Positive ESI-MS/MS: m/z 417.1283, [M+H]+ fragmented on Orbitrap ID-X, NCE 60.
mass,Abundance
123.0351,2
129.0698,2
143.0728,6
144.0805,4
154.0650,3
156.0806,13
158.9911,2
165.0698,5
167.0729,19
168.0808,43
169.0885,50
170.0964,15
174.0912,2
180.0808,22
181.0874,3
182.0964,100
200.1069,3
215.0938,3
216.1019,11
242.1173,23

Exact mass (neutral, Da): 416.1206
Write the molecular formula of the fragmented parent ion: C21H22FN2O4S+
What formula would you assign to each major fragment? 242.1173 C15H16NO2+; 216.1019 C13H14NO2+; 182.0964 C13H12N+; 180.0808 C13H10N+; 170.0964 C12H12N+; 168.0808 C12H10N+; 156.0806 C11H10N+; 143.0728 C10H9N+
Give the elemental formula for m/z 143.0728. C10H9N+
m/z 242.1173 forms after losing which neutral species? C6H6FNO2S
Chemical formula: C21H21FN2O4S
Note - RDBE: 12
How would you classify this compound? Carbazoles
Substructures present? carboxylic acid; sulfonamide; benzene ring; indole; aryl fluoride
Which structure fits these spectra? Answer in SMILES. c12c(n(CCC(=O)O)c3ccccc13)CCC(NS(=O)(=O)c1ccc(F)cc1)C2
Which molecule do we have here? Ramatroban
